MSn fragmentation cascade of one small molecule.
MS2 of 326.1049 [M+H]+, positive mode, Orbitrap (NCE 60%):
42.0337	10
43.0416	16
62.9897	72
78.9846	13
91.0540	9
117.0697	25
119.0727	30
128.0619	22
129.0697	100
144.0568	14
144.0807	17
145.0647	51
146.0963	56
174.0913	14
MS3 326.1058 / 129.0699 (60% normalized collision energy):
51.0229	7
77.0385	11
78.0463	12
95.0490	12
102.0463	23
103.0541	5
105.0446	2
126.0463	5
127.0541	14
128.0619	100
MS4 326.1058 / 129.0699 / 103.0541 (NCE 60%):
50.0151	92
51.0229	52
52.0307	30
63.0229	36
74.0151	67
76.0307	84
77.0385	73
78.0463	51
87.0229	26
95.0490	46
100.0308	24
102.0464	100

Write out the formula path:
C15H20NO5S+, minus C5H11NO5S gives C10H9+, minus C2H2 gives C8H7+
Elemental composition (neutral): C15H19NO5S. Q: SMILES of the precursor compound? C(C)(C(=O)N1CC(C(=O)O)C(c2ccccc2)C1)S(C)(=O)=O.
